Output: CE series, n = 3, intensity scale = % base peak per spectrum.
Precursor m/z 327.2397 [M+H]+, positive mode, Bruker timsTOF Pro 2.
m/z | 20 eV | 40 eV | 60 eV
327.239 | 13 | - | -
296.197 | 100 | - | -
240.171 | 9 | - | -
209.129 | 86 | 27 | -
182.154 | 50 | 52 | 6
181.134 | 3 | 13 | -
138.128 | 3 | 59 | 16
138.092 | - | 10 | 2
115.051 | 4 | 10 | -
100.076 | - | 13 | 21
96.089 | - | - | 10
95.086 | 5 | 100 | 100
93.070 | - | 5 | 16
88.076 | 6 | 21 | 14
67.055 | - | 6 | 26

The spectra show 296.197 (C15H26N3O3+) as the strongest signal at low energy, with 95.086 (C7H11+) taking its place at high energy.
Determine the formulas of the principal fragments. 296.197 C15H26N3O3+; 209.129 C11H17N2O2+; 182.154 C11H20NO+; 181.134 C10H17N2O+; 138.128 C9H16N+; 138.092 C8H12NO+; 100.076 C5H10NO+; 95.086 C7H11+. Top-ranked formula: C16H30N4O3. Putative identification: 3-methyl-1-[2-({[1-(morpholin-4-yl)cyclohexyl]methyl}amino)propanoyl]urea. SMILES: CNC(=O)NC(=O)C(C)NCC1(N2CCOCC2)CCCCC1.
